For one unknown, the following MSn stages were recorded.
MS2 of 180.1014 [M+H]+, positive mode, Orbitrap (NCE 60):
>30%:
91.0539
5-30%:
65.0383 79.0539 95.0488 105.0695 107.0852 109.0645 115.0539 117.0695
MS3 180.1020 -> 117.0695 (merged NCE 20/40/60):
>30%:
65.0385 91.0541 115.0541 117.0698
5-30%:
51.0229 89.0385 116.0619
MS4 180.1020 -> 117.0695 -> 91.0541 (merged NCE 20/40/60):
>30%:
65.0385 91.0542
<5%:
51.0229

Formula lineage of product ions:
C10H14NO2+ -(CH5NO2)-> C9H9+ -(C2H2)-> C7H7+
formula: C10H13NO2
smiles: Cc1cc(C)cc(C(N)C(=O)O)c1
